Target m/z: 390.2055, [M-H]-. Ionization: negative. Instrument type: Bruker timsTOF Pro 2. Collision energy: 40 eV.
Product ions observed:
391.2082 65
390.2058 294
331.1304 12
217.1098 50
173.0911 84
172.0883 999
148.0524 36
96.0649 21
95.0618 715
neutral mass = 391.2121
precursor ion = C21H24N7O-
fragments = 217.1098 C11H13N4O-; 172.0883 C10H10N3-; 95.0618 C5H7N2-
formula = C21H25N7O
rdbe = 13
groups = amide; tertiary amine; pyridine; piperazine; pyrazole
smiles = Cc1cc(C)n(-c2ccc(C(=O)Nc3ccc(N4CCN(C)CC4)nc3)cn2)n1
